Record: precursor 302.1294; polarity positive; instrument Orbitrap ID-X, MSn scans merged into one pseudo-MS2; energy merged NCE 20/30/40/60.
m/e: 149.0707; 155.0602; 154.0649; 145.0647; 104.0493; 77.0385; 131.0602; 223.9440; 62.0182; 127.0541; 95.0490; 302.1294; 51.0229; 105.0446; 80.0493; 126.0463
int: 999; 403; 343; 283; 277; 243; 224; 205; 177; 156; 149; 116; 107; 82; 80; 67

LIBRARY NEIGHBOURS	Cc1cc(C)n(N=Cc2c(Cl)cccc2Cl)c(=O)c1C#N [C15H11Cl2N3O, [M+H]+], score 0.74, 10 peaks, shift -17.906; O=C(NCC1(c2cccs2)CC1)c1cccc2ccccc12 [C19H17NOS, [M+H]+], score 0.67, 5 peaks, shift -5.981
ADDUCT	[M+H]+
CANDIDATE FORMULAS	C9H24N3O4PS (-1.3 ppm), C19H15N3O (+2.0 ppm), C11H25ClNO4P (+3.8 ppm); 19 CHNOPSFCl formulas within 5 ppm
FORMULA	C19H15N3O
PRECURSOR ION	C19H16N3O+
FRAGMENTS	154.0649 C11H8N+; 149.0707 C8H9N2O+; 131.0602 C8H7N2+; 127.0541 C10H7+; 126.0463 C10H6+; 105.0446 C6H5N2+; 104.0493 C7H6N+; 77.0385 C6H5+
DIAGNOSTIC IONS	77.0385 = phenyl
SMILES	Cc1cc(C)n(N=Cc2ccc3ccccc3c2)c(=O)c1C#N
